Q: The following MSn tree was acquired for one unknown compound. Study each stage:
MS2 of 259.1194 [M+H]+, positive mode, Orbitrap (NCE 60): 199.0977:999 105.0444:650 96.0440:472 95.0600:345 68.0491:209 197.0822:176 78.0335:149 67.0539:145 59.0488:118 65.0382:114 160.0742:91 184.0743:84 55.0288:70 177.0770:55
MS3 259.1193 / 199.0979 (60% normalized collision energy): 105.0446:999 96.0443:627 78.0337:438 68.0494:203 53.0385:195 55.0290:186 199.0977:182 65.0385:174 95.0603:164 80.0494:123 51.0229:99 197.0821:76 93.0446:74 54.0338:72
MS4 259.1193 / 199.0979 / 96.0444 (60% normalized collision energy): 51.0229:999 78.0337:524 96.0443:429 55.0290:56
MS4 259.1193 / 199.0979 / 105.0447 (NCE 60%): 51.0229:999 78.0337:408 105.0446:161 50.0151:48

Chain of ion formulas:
C13H15N4O2+, minus C2H4O2 gives C11H11N4+, minus C5H6N2 gives C6H5N2+
1. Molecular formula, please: C13H14N4O2
2. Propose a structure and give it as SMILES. c1ccc(-c2nnc3n2CCC(C(=O)OC)C3)cn1
